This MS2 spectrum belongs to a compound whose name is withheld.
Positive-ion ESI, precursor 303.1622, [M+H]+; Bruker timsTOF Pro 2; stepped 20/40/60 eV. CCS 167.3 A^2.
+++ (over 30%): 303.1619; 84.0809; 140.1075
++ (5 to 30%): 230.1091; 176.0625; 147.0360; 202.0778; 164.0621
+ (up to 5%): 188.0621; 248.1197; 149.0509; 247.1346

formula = C16H19FN4O
smiles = CCC(=O)NC1CCCN(c2ncnc3ccc(F)cc23)C1
